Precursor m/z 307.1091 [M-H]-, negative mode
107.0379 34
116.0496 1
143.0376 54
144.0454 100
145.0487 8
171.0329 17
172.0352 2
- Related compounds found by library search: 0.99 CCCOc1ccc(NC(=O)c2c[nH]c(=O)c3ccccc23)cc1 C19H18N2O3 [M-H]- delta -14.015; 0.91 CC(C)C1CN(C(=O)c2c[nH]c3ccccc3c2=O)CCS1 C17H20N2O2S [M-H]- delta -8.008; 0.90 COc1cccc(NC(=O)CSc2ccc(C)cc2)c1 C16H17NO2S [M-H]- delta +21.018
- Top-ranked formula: C18H16N2O3
- Peak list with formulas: 144.0454 C9H6NO-, 143.0376 C9H5NO-, 107.0379 C6H5NO-
- Give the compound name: N-(4-ethoxyphenyl)-1-oxo-1,2-dihydroisoquinoline-4-carboxamide
- In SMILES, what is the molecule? CCOc1ccc(NC(=O)c2c[nH]c(=O)c3ccccc23)cc1
- Which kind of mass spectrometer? Bruker timsTOF Pro 2
- Collision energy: 40 eV
- Collision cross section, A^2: 181.0
